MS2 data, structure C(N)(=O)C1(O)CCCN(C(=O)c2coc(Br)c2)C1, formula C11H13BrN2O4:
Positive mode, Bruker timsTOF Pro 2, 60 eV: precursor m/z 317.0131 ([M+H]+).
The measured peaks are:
110.060 20
116.934 812
144.929 463
172.924 1000
CCS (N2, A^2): 159.0
